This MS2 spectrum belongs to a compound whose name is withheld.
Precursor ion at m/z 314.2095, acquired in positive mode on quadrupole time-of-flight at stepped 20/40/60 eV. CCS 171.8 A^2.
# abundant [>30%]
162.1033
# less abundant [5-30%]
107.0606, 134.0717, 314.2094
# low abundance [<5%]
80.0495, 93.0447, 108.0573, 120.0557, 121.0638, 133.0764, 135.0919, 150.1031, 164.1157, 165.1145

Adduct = [M+H]+
Formula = C16H23N7
Rdbe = 9
Groups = secondary amine; pyrrolidine; pyrimidine
Smiles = Cc1nc2n(n1)CC(NCc1cnc(N3CCCC3)nc1)CC2
